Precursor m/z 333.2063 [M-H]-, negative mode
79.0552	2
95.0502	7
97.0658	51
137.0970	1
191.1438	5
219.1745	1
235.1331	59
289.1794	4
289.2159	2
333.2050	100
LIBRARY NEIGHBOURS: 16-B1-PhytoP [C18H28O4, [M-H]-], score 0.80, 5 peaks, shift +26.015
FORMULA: C20H30O4
SMILES: C1CC2(CC(C)(C=C)CC2O)C(=O)C2(C)CCCC(C)(C(=O)O)C12
NAME: challenge-153
INSTRUMENT: Orbitrap ID-X, MSn scans merged into one pseudo-MS2
COLLISION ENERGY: NCE 20/40/45/60 merged
